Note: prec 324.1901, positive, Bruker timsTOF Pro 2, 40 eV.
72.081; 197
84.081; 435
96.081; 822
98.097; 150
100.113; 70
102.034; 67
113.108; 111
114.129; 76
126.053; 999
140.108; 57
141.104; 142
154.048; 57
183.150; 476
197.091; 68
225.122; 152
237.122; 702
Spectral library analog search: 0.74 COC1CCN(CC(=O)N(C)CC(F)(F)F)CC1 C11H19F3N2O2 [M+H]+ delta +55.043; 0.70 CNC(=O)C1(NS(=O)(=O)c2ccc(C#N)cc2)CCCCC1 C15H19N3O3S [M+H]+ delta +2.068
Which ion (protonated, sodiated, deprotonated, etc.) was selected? [M+H]+
What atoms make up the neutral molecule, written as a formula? C14H24F3N3O2
Note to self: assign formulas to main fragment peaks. 237.122 C10H16F3N2O+, 183.150 C10H19N2O+, 126.053 C4H7F3N+, 96.081 C6H10N+, 84.081 C5H10N+
Single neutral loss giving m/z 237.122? C4H9NO
Total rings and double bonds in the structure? 3
Can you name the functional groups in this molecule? amide; lactam; tertiary amine; piperazine; trifluoromethyl
Write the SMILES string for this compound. CC(C)N1C(=O)CN(CC(=O)N(C)CC(F)(F)F)CC1(C)C
